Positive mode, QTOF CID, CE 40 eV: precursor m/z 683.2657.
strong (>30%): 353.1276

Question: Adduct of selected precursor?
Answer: [2M+Na]+
Question: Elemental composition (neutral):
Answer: C18H19FN2O3
Question: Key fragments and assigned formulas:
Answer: 353.1276 C18H19FN2NaO3+
